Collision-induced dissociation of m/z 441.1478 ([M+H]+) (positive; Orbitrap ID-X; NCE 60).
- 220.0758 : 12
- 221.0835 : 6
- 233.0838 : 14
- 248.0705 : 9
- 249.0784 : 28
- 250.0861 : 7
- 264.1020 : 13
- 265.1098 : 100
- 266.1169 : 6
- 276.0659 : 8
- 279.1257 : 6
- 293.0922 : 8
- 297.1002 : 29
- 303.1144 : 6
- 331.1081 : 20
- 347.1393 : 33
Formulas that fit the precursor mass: C23H24N2O5S (-0.2 ppm), C18H27F3N2O3S2 (-2.3 ppm), C16H26F6N2OS2 (+3.3 ppm), C25H25ClO5 (+3.3 ppm), C10H30Cl2N10OS2 (-3.9 ppm); 132 CHNOPSFCl formulas within 5 ppm. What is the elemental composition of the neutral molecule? C23H24N2O5S. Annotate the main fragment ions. 347.1393 C21H19N2O3+; 331.1081 C20H15N2O3+; 293.0922 C17H13N2O3+; 276.0659 C17H10NO3+; 264.1020 C17H14NO2+; 250.0861 C16H12NO2+; 248.0705 C16H10NO2+; 220.0758 C15H10NO+.
